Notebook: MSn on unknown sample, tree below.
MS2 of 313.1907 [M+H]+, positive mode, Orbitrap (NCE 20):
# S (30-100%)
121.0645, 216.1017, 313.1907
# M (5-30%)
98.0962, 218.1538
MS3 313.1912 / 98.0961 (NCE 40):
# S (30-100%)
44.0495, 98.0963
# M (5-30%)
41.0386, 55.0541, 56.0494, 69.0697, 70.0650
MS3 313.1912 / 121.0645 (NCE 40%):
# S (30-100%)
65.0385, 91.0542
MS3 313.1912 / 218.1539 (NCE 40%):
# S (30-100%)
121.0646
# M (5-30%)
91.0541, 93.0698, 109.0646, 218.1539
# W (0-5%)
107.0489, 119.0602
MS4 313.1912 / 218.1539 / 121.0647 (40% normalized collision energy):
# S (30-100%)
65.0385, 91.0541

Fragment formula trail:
C19H25N2O2+, minus C13H13NO2 gives C6H12N+
C19H25N2O2+, minus C11H16N2O gives C8H9O+
C19H25N2O2+, minus C5H5NO gives C14H20NO+, minus C6H11N gives C8H9O+
Q: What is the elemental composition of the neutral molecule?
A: C19H24N2O2
Q: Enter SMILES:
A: COc1ccccc1CN1CCCC(COc2ccncc2)C1
